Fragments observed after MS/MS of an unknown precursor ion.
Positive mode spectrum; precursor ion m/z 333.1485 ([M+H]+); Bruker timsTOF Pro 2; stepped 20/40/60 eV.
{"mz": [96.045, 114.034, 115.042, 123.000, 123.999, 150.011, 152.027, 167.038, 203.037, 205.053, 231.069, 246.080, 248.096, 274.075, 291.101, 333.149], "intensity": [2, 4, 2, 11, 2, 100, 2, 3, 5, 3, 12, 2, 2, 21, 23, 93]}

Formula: C17H21ClN4O
Smiles: CC(C)N1C(=O)NC2CN(Cc3ccc(Cl)cc3C#N)CCC21
Name: 2-{[(3aR,7aS)-2-oxo-1-(propan-2-yl)-octahydro-1H-imidazo[4,5-c]pyridin-5-yl]methyl}-5-chlorobenzonitrile
